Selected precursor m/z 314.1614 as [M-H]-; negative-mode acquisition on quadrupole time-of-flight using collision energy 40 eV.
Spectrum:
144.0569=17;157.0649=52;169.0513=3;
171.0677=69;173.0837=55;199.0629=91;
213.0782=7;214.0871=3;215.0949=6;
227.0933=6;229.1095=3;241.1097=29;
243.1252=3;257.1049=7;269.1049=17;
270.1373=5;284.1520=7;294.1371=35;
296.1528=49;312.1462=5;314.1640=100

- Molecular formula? C16H21N5O2
- Candidate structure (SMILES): CN1CC(O)C(CC(=O)NCc2cccc(-c3nnc[nH]3)c2)C1
